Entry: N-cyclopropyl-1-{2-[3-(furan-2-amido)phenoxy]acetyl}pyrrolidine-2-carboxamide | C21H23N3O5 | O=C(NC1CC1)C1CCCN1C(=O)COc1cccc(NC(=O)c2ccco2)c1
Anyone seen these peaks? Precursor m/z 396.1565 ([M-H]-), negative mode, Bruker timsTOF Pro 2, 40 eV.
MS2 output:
| m/z | rel. int. | ion |
|---|---|---|
| 134.0249 | 427 | C7H4NO2- |
| 173.0473 | 28 |  |
| 174.0563 | 198 | C10H8NO2- |
| 200.0352 | 48 | C11H6NO3- |
| 201.0432 | 39 | C11H7NO3- |
| 202.0508 | 999 | C11H8NO3- |
CCS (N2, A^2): 191.9
